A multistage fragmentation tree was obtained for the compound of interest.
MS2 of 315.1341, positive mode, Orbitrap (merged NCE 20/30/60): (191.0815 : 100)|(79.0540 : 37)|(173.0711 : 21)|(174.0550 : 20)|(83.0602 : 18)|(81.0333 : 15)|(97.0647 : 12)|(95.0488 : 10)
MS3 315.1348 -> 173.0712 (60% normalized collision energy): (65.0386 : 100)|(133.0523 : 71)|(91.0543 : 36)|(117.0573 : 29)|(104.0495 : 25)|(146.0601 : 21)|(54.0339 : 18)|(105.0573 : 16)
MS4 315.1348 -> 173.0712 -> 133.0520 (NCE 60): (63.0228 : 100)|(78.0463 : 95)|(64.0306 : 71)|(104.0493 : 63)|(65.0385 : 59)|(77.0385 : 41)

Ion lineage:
C17H19N2O4+ -(C7H10O3)-> C10H9N2O+ -(C2H2N)-> C8H7NO+
How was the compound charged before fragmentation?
[M+H]+
What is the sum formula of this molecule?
C17H18N2O4
In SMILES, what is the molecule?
c1ccc2c(c1)OCC(Cc1noc(C3CC4CCC3O4)n1)O2
